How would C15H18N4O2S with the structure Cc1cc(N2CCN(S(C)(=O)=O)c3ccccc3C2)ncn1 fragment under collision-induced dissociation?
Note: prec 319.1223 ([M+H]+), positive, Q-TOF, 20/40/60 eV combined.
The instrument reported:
110.0715 202 C5H8N3+
122.0717 923 C6H8N3+
130.0656 116 C9H8N+
131.0729 188 C9H9N+
212.1184 100 C13H14N3+
239.1293 107 C14H15N4+
240.1364 165 C14H16N4+
319.1230 999 C15H19N4O2S+
CCS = 165.8
